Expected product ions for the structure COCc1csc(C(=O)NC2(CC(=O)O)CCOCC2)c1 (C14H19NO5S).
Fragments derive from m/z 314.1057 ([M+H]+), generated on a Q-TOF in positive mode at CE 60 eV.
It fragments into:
intense [> 30 %]: 125.0064 [C6H5OS+] 97.0114 [C5H5S+]. moderate [5–30 %]: 155.0164 [C7H7O2S+] 96.0041 94.9952 [C5H3S+] 79.0548 [C6H7+] 68.9817. faint [≤ 5 %]: 140.0164 [C6H6NOS+] 124.0225 [C6H6NS+] 83.0502 [C5H7O+] 82.0659 [C5H8N+] 77.0404.
